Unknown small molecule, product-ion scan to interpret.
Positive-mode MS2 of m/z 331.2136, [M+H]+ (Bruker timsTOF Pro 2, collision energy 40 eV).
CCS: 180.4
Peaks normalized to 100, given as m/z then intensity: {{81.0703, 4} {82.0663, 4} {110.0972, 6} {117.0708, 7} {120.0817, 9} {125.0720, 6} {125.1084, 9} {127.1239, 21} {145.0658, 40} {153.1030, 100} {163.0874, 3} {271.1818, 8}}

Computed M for [M+H]+: 331.2136 - 1.0073 = 330.2063
Candidate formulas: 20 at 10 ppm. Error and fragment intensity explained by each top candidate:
C15H27FN4O3 -1.2 ppm, 71%
C18H26N4O2 +2.3 ppm, 98%
C11H23FN10O +6.9 ppm, 79%
Formula C18H26N4O2 matches the most product ion signal (+2.3 ppm, 8 rings plus double bonds).
Explaining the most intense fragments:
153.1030 C8H13N2O+, loss of C10H14N2O
145.0658 C10H9O+, loss of C8H18N4O
127.1239 C7H15N2+, loss of C11H12N2O2
125.1084 C7H13N2+, loss of C11H14N2O2
120.0817 C8H10N+, loss of C10H17N3O2
Substructures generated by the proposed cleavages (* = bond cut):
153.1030 *C(=O)N1C2CCNCC1CC2
145.0658 *C(=O)CC(*)c1ccccc1C
127.1239 *N1C2CCNCC1CC2
125.1084 *N1C2CCNCC1CC2
Identified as Cc1ccccc1C(CC(=O)N1C2CCNCC1CC2)NC(N)=O (molecular formula C18H26N4O2).
Stereo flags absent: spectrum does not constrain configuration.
